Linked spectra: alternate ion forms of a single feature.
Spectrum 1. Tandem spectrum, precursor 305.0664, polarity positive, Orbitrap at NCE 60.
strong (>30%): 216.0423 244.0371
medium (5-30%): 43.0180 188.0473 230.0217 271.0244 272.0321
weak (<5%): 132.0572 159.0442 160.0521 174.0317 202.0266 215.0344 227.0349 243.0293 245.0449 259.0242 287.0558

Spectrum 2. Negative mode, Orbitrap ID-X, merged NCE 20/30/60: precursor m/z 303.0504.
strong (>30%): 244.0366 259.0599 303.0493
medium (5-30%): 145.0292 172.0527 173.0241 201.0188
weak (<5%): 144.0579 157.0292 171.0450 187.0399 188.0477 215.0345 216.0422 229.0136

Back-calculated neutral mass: 304.0591 from 305.0664 as [M+H]+, 304.0577 from 303.0504 as [M-H]-.
Question: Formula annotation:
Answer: C15H12O7
Question: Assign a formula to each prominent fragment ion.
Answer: from the [M+H]+ precursor, 272.0321 C14H8O6+; 244.0371 C13H8O5+; 230.0217 C12H6O5+; 216.0423 C12H8O4+; 188.0473 C11H8O3+
Question: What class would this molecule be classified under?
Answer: 1-benzopyrans
Question: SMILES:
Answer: COc1cc2oc3c(c(=O)c2c(C(=O)O)c1O)COC(C)=C3
